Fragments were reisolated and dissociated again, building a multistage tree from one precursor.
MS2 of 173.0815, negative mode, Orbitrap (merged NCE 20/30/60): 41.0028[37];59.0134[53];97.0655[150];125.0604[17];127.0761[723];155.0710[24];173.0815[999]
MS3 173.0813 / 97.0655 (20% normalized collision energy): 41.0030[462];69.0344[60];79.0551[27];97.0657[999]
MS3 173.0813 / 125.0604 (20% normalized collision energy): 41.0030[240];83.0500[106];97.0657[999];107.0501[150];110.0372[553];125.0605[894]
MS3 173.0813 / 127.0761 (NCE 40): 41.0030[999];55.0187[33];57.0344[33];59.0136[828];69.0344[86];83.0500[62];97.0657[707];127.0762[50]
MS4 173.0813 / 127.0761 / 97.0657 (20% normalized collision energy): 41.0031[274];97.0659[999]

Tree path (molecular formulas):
C8H13O4-, minus C2H4O3 gives C6H9O-
C8H13O4-, minus CH4O2 gives C7H9O2-
C8H13O4-, minus CH2O2 gives C7H11O2-, minus CH2O gives C6H9O-
What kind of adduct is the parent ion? [M-H]-. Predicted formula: C8H14O4. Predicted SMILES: C1COCCC1C(C)(O)C(=O)O.
